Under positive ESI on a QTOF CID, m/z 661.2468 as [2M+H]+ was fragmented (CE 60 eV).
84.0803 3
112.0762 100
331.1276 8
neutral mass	330.1191
formula	C15H17F3N2O3
diagnostic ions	84.0803 = tetrahydropyridinium (piperidine type)
groups	amide, lactam, benzene ring, trifluoromethyl
smiles	CN1C(=O)CCCC1C(=O)Nc1cccc(OCC(F)(F)F)c1
